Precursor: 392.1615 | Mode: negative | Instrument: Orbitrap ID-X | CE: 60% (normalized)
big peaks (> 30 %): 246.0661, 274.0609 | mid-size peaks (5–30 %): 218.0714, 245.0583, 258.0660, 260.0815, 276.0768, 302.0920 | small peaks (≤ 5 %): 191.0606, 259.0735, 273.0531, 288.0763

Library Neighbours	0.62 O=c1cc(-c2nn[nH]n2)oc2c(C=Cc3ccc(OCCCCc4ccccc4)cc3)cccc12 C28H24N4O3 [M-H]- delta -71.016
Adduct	[M-H]-
Formula	C22H23N3O4
Class	Diazanaphthalenes / Benzodiazines
Smiles	C#Cc1cccc(Nc2ncnc3cc(OCCOC)c(OCCOC)cc23)c1
Name	Erlotinib
